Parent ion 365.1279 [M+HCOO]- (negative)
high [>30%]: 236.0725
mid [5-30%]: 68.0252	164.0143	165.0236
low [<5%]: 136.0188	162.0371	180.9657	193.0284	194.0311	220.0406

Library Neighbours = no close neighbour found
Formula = C15H17FN4O3
Fragments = 236.0725 C12H11FNO3-, 68.0252 C2H2N3-
Smiles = COc1cc(C(=O)N2CCC(O)(Cn3ccnn3)C2)ccc1F
Instrument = Bruker timsTOF Pro 2
Collision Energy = 40 eV
Ccs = 179.8
